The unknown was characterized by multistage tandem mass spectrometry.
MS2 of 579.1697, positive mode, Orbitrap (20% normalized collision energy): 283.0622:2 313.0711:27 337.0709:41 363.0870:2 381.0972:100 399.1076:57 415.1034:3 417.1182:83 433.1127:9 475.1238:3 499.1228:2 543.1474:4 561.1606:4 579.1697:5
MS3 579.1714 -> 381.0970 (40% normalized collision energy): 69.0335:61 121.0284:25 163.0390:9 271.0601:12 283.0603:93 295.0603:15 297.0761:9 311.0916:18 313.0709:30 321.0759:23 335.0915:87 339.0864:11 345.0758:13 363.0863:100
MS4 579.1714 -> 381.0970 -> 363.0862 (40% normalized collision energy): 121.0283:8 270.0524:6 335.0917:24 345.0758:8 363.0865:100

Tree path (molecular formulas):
C27H31O14+ -(C6H14O7)-> C21H17O7+ -(H2O)-> C21H15O6+
adduct	[M+H]+
formula	C27H30O14
smiles	CC1OC(Oc2cc(O)c3c(=O)cc(-c4ccc(O)cc4)oc3c2C2OC(CO)C(O)C(O)C2O)C(O)C(O)C1O
